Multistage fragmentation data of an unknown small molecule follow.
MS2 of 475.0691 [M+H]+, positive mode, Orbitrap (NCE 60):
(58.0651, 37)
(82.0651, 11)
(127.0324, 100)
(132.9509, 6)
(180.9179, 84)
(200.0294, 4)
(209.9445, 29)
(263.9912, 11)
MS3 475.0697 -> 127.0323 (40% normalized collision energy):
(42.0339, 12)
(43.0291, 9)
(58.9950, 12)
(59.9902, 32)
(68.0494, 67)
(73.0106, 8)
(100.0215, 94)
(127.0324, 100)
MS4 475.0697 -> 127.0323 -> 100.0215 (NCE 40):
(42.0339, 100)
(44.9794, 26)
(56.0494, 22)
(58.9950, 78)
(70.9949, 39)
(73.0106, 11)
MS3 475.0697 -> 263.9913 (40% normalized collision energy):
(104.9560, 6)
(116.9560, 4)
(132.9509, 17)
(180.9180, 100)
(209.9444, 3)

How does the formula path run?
C18H24ClN4O3S3+ -(C13H17ClN2O3S2)-> C5H7N2S+ -(CHN)-> C4H6NS+
C18H24ClN4O3S3+ -(C9H13N3OS)-> C9H11ClNO2S2+
State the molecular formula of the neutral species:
C18H23ClN4O3S3
Identify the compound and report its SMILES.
c1(S(=O)(=O)N2CCC(C(=O)Nc3nc4c(s3)CN(CC)CC4)CC2)ccc(Cl)s1
